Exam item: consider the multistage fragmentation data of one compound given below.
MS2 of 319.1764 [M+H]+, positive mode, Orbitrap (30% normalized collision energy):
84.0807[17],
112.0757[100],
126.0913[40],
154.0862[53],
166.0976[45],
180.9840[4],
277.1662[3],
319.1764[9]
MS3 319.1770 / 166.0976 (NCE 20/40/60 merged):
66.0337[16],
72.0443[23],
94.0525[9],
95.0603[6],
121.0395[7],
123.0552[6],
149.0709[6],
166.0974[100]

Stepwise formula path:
C16H23N4O3+, minus C8H11NO2 gives C8H12N3O+
Determine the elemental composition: C16H22N4O3
Molecular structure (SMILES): CC(=O)N1CCCC(C(=O)Nc2cc(C(=O)N(C)C)ccn2)C1
